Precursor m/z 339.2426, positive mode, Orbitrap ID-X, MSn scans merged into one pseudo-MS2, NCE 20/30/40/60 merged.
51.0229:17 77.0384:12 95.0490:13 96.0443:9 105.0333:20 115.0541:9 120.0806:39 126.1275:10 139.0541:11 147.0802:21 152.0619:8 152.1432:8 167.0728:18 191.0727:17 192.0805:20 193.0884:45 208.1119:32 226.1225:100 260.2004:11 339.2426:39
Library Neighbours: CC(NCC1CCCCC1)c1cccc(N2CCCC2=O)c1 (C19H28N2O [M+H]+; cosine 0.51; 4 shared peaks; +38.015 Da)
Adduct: [M+H]+
Candidate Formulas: C14H34N4O3S (+0.5 ppm), C22H30N2O (-1.4 ppm), C17H30F4N2 (+2.4 ppm), C15H27FN8 (+3.1 ppm), C19H31FN2O2 (-4.8 ppm); 7 CHNOPSFCl formulas within 5 ppm
Formula: C22H30N2O
Smiles: CC1CCCC(C)N1CCCC(O)(c1ccccc1)c1ccccn1
Name: Pirmenol
